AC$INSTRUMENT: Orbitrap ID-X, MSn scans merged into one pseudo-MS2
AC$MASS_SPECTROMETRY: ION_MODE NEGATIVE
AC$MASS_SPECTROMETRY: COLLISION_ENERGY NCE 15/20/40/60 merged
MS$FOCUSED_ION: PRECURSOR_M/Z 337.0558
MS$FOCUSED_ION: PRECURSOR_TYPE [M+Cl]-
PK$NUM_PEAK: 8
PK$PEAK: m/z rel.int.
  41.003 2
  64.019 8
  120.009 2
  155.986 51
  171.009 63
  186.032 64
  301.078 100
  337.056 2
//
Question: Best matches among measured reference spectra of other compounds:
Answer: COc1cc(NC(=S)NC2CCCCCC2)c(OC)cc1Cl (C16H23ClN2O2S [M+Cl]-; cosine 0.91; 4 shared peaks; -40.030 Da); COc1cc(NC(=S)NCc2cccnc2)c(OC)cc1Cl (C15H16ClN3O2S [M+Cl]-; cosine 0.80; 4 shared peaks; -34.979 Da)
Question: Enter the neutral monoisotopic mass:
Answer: 302.0856
Question: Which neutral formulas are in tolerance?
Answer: C9H20FN2O4PS (-0.5 ppm), C17H16FO2P (-2.6 ppm), C13H19ClN2O2S (+2.7 ppm), C11H24ClO3PS (-2.8 ppm); 32 CHNOPSFCl formulas within 5 ppm
Question: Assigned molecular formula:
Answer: C13H19ClN2O2S
Question: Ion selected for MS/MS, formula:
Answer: C13H19Cl2N2O2S-
Question: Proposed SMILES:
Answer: COc1cc(NC(=S)NCC(C)C)c(OC)cc1Cl
Question: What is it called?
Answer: 1-(4-chloro-2,5-dimethoxyphenyl)-3-(2-methylpropyl)thiourea
